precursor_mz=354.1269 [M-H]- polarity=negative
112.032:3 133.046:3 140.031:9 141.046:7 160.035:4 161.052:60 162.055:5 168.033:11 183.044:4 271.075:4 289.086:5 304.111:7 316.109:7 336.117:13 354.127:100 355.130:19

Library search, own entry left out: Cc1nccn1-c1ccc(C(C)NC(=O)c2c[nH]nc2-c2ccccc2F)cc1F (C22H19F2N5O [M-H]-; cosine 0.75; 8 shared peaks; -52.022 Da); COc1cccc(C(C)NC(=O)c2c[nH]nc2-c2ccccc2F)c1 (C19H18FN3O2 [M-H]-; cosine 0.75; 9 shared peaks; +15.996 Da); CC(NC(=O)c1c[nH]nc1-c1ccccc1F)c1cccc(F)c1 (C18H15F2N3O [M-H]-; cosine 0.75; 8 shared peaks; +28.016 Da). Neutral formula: C19H18FN3O3. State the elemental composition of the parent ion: C19H17FN3O3-. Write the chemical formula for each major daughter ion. 336.117 C19H15FN3O2-; 316.109 C19H14N3O2-; 168.033 C10H4N2O-; 161.052 C9H6FN2-; 141.046 C9H5N2-. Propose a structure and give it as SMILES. COc1cccc(C(CO)NC(=O)c2c[nH]nc2-c2ccccc2F)c1. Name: 3-(2-fluorophenyl)-N-[2-hydroxy-1-(3-methoxyphenyl)ethyl]-1H-pyrazole-4-carboxamide. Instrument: Bruker timsTOF Pro 2. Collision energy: stepped 20/40/60 eV. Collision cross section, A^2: 182.3.
